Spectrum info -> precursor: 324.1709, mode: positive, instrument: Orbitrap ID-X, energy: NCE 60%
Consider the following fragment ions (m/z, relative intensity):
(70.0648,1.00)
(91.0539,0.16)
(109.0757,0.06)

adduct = [M+H]+
formula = C19H21N3O2
fragments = 109.0757 C6H9N2+, 91.0539 C7H7+, 70.0648 C4H8N+
diagnostic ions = 91.0539 = benzyl/tropylium, 70.0648 = pyrrolinium (proline/pyrrolidine immonium)
smiles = Cc1cccc(NC(=O)C2CCCN2C(=O)Cc2ccccc2)n1
